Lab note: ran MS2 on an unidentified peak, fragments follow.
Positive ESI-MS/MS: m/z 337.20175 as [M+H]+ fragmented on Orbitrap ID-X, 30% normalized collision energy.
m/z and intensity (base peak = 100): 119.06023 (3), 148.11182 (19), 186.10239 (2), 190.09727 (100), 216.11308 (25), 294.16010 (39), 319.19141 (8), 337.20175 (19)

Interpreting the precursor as [M+H]+ gives M = 337.20175 - 1.0073, i.e. 336.1945 Da.
Exam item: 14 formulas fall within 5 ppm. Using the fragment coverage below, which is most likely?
C10H22F2N10O -0.4 ppm, 27%
C12H25F5N4O -1.1 ppm, 24%
C20H24N4O -1.6 ppm, 100%
C12H26ClFN8 -2.5 ppm, 33%
C17H25FN4O2 -5.0 ppm, 76%
Final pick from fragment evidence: C20H24N4O, at -1.6 ppm, RDBE 11.
Explaining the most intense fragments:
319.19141 C20H23N4+, loss of water (H2O)
294.16010 C18H20N3O+, loss of C2H5N
216.11308 C12H14N3O+, loss of C8H11N
190.09727 C10H12N3O+, loss of C10H13N
148.11182 C10H14N+, loss of C10H11N3O
Substructures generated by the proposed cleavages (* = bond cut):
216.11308 *CCN(CC*)C(=O)c1cc(C2CC2)ncn1
Verdict: Cc1ccc(C)c(N2CCN(C(=O)c3cc(C4CC4)ncn3)CC2)c1 (formula C20H24N4O).
